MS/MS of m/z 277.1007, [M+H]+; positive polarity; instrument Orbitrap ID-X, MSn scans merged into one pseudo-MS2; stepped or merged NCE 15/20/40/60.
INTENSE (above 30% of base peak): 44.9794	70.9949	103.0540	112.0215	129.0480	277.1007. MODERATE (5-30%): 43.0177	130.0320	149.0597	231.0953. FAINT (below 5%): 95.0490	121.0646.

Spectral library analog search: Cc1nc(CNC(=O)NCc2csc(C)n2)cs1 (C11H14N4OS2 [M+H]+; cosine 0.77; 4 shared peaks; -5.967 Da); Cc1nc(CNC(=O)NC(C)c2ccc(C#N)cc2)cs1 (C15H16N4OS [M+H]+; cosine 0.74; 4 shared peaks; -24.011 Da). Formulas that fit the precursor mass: C8H15F3N2O5 (+0.4 ppm), C14H16N2O2S (+0.6 ppm), C11H17FN2O3S (-3.5 ppm), C9H17ClN6S (+3.7 ppm), C9H11F3N6O (-4.4 ppm); 17 CHNOPSFCl formulas within 5 ppm. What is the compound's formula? C14H16N2O2S. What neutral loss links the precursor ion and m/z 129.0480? C9H8O2. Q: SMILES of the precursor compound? Cc1nc(CNC(C)(C(=O)O)c2ccccc2)cs1.
